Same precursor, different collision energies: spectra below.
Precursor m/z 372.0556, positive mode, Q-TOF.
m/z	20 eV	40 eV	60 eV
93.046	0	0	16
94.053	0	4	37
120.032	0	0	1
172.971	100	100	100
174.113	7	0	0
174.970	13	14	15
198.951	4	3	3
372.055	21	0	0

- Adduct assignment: [M+H]+
- Key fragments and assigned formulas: 172.971 C5H6BrN2+; 94.053 C5H6N2+; 93.046 C5H5N2+
- Molecular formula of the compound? C14H18BrN3O4
- Please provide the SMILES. COC(=O)CC1(NC(=O)Nc2ccncc2Br)CCOCC1
- Proper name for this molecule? methyl 2-(4-{[(3-bromopyridin-4-yl)carbamoyl]amino}oxan-4-yl)acetate
